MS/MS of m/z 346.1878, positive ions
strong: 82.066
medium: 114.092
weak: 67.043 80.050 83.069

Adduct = [M+H]+
Neutral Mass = 345.1801
Formula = C17H23N5O3
Smiles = COC1CC(C(=O)NCc2nc(COc3ccccc3)n[nH]2)N(C)C1
Instrument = Bruker timsTOF Pro 2
Collision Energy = 60 eV
Ccs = 187.2
